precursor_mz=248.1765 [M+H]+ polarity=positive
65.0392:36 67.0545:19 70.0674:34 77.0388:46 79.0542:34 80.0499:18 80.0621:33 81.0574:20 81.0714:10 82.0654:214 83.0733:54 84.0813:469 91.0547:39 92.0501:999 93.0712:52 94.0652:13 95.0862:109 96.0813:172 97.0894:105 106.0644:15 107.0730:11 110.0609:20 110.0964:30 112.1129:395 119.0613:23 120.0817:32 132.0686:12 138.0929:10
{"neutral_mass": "247.1685", "formula": "C14H21N3O", "diagnostic_ions": "84.0813 = tetrahydropyridinium (piperidine type)", "smiles": "C1CCC(C(C)N)N(C(=O)c2cccc(C)n2)C1", "instrument": "Bruker timsTOF Pro 2", "collision_energy": "60 eV", "ccs": "160.8"}
